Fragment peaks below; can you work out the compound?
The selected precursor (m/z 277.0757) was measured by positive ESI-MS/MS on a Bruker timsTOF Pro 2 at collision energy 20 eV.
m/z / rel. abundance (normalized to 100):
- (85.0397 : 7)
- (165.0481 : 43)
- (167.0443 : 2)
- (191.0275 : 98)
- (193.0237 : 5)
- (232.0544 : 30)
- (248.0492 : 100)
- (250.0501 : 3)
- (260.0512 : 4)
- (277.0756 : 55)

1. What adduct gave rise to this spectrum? [M+H]+
2. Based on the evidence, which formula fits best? C12H12N4O2S
3. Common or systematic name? N-(6-methyl-1,3-benzothiazol-2-yl)-2-oxoimidazolidine-4-carboxamide
4. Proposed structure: Cc1ccc2nc(NC(=O)C3CNC(=O)N3)sc2c1
